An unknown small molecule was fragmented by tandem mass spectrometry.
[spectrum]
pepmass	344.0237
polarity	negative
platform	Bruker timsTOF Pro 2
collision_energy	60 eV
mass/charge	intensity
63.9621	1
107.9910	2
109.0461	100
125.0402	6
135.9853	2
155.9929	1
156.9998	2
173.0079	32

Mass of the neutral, [M-H]- basis: 344.0237 + 1.0073 = 345.0310 Da
108 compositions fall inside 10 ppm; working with C14H13F2NO3S2 (+1.4 ppm; RDBE 8).
Assign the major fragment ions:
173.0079 C7H6FO2S-, loss of C7H6FNOS
109.0461 C7H6F-, loss of C7H6FNO3S2
Annotation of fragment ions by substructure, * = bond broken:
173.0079 *S(=O)(=O)c1ccc(F)c(C)c1
109.0461 *c1ccc(F)c(C)c1
Structure: Cc1cc(S(=O)(=O)Nc2ccc(S(C)=O)c(F)c2)ccc1F (C14H13F2NO3S2).
